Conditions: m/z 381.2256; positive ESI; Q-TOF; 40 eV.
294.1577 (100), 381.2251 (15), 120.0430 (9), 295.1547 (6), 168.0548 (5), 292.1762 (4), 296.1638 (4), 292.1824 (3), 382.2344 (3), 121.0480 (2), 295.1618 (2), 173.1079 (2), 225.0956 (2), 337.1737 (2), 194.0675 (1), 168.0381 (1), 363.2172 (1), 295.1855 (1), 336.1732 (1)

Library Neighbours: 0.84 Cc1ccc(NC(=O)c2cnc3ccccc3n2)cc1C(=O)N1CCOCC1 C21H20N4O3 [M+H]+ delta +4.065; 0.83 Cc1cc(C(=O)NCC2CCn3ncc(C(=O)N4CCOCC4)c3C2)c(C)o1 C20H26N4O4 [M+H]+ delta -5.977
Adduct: [M+Na]+
Formula: C20H30N4O2
Smiles: O=C(CC1(O)CCCN(Cc2nc3ccccc3n2CCC)C1)N(C)C
